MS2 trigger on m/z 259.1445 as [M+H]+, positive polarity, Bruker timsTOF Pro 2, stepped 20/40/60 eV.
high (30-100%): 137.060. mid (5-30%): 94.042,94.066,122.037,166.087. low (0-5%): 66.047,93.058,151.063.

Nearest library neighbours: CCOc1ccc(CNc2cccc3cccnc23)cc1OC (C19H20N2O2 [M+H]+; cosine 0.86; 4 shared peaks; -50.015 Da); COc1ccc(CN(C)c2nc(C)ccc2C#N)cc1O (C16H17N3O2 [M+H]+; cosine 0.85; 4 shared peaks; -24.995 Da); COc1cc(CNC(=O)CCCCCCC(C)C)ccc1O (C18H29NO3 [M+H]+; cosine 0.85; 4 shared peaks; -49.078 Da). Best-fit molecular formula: C15H18N2O2. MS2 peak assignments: 166.087 C9H12NO2+, 137.060 C8H9O2+, 122.037 C7H6O2+, 94.066 C6H8N+, 94.042 C6H6O+. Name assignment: 2-methoxy-5-({methyl[(pyridin-3-yl)methyl]amino}methyl)phenol. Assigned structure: COc1ccc(CN(C)Cc2cccnc2)cc1O.
